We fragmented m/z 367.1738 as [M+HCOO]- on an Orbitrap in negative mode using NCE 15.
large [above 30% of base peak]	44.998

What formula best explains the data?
C14H22N6O3
Report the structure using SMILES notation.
O=C(CCn1cncn1)N1CCN(C(=O)N2CCOCC2)CC1
What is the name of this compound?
4-({4-[3-(1H-1,2,4-triazol-1-yl)propanoyl]-1-piperazinyl}carbonyl)morpholine
